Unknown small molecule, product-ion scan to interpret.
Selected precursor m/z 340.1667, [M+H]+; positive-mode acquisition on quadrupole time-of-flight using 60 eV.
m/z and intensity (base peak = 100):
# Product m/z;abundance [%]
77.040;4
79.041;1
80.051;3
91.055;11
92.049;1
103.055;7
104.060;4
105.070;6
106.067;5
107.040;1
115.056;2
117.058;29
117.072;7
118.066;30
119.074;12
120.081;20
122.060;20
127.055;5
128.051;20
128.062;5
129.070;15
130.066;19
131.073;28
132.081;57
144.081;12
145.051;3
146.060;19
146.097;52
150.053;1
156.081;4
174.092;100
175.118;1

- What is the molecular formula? C19H21N3O3
- 2D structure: COc1cccc(CC(=O)NC(C)c2ccc3c(c2)CCC(=O)N3)n1
